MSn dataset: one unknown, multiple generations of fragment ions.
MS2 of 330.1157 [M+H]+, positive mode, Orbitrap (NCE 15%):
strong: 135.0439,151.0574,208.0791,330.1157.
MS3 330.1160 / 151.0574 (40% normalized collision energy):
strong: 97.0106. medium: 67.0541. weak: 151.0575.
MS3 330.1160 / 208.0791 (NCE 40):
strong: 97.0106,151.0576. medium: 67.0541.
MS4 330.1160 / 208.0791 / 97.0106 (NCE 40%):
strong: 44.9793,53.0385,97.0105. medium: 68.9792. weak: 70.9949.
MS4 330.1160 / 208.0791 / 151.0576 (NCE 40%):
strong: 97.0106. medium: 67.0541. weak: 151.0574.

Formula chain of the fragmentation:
C18H20NO3S+, minus C9H9NO3 gives C9H11S+
C18H20NO3S+, minus C7H6O2 gives C11H14NOS+, minus C6H9NO gives C5H5S+
C18H20NO3S+, minus C7H6O2 gives C11H14NOS+, minus C2H3NO gives C9H11S+
FORMULA	C18H19NO3S
SMILES	O=C(NCc1ccc2c(c1)OCO2)C1(c2cccs2)CCCC1
